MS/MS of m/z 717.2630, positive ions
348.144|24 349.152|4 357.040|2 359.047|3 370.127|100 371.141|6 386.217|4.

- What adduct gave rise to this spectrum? [2M+Na]+
- Give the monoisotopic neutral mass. 347.1367
- MolecularFormula: C16H23F2NO3S
- What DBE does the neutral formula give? 5
- MS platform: Bruker timsTOF Pro 2
- Energy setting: stepped 20/40/60 eV
- Collision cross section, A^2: 241.0
